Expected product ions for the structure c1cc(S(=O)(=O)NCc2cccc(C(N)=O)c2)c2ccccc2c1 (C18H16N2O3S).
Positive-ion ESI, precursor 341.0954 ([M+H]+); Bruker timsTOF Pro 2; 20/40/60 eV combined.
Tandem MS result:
- 104.0498|6%
- 105.0575|9%
- 106.0651|6%
- 127.0546|21%
- 134.0604|13%
- 202.0783|19%
- 203.0856|23%
- 215.0859|11%
- 217.0916|9%
- 230.0973|5%
- 324.0699|100%
- 326.0684|8%
